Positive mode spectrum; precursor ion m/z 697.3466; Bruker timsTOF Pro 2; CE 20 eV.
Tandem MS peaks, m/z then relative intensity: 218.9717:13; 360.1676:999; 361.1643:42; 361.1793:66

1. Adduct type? [2M+Na]+
2. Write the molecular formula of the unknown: C20H23N3O2
